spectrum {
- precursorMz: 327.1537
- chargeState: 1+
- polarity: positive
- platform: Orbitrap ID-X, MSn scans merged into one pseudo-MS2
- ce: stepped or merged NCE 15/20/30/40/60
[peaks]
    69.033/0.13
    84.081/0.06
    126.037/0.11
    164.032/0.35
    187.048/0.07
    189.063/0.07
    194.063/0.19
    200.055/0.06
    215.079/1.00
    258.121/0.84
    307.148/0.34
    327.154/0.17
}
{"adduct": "[M+H]+", "formula": "C14H17F3N6", "groups": "tertiary amine, pyridine, piperazine, trifluoromethyl", "smiles": "FC(F)(F)c1ccc(N2CCN(CCn3ccnn3)CC2)nc1"}
